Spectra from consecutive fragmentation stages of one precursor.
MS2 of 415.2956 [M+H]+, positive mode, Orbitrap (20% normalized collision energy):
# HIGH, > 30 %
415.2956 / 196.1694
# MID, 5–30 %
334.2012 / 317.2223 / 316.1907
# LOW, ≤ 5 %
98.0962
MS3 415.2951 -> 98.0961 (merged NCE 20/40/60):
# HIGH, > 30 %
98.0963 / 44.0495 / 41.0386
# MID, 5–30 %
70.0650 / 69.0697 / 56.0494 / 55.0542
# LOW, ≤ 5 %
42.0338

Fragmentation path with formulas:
C25H39N2O3+ -(C19H27NO3)-> C6H12N+
Q: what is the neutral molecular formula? C25H38N2O3. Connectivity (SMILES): c1cc(OCC2CCCN(C(=O)C(CC)CC)C2)ccc1C(=O)N1CCC(C)CC1. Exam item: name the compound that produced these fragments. 2-ETHYL-1-(3-{[4-(4-METHYLPIPERIDINE-1-CARBONYL)PHENOXY]METHYL}PIPERIDIN-1-YL)BUTAN-1-ONE.
